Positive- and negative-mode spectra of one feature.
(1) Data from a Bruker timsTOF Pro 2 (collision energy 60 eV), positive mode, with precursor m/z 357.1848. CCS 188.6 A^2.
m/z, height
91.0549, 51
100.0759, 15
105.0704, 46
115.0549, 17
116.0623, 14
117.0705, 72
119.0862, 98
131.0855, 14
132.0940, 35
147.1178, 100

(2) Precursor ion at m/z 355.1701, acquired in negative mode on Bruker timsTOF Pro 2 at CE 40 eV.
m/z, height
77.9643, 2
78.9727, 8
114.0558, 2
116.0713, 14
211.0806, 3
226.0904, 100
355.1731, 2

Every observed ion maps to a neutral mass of 356.1775 from 357.1848 as [M+H]+; 356.1774 from 355.1701 as [M-H]-.
FORMULA	C17H28N2O4S
FRAGMENTS	from the [M-H]- precursor, 226.0904 C11H16NO2S-; 211.0806 C11H15O2S-; 116.0713 C5H10NO2-; 78.9727 HNO2S-
SMILES	Cc1c(C)c(C)c(S(=O)(=O)NCCC(=O)NCCCO)c(C)c1C
